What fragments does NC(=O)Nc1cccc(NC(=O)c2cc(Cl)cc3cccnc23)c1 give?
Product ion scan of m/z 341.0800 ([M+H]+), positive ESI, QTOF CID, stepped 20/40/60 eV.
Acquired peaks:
peak_mz	126.0345	127.0421	162.0113	190.0062	306.0429	323.0699	341.0802
relative abundance	74	175	479	999	69	167	114
annotation	C9H4N+	C9H5N+	C9H5ClN+	C10H5ClNO+	C17H9ClN3O+	C17H12ClN4O+	C17H14ClN4O2+
